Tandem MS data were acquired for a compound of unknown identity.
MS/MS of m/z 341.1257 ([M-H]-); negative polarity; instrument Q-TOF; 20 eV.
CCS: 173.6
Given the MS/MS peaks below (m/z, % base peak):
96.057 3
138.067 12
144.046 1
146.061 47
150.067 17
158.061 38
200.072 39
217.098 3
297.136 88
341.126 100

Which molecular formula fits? C17H18N4O4. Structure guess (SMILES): c12ccccc1CC(CCC(=O)Nc1ccn(CC(=O)O)n1)C(=O)N2. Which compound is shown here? 2-{3-[3-(2-oxo-1,2,3,4-tetrahydroquinolin-3-yl)propanamido]-1H-pyrazol-1-yl}acetic acid.
